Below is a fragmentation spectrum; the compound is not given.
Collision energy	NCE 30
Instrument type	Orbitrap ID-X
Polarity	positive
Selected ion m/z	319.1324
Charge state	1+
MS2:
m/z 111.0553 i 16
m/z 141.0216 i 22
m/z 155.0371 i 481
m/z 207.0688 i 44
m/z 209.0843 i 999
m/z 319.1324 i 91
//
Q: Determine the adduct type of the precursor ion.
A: [M+H]+
Q: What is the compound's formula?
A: C16H19ClN4O
Q: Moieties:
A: pyridine; piperidine; pyrimidine; aryl chloride
Q: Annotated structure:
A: Cc1cnc(OCC2CCCN(c3ccncc3Cl)C2)nc1
